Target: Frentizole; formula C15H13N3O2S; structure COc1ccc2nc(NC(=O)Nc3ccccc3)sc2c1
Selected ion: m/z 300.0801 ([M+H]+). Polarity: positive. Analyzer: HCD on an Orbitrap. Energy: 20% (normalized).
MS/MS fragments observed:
181.0433   1.00 C8H9N2OS+, 207.0227   0.09 C9H7N2O2S+, 300.0807   0.12 C15H14N3O2S+
